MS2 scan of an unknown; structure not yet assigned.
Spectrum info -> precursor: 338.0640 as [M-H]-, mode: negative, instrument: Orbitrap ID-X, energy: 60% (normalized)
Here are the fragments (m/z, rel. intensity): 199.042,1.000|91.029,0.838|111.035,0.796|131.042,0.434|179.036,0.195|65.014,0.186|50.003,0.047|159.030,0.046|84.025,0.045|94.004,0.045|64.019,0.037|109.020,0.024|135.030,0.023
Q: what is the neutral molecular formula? C12H11F2N7OS. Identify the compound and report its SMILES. Cn1cc(-c2nsc(NC(=O)c3ccn(CC(F)F)n3)n2)cn1.
